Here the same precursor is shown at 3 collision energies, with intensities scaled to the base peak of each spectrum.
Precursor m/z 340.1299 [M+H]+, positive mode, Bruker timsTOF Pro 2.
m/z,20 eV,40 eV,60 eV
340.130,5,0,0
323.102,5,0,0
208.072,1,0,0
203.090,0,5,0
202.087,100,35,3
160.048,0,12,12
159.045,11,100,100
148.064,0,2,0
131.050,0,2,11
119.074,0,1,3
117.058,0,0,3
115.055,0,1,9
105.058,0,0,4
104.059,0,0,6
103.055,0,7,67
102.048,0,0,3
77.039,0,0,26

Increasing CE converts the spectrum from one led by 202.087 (C12H12NO2+) to one led by 159.045 (C10H7O2+).
FRAGMENTS: 202.087 C12H12NO2+, 159.045 C10H7O2+, 131.050 C9H7O+, 103.055 C8H7+, 77.039 C6H5+
FORMULA: C18H17N3O4
SMILES: Cc1c(C(=O)NCCNc2ccc([N+](=O)[O-])cc2)oc2ccccc12
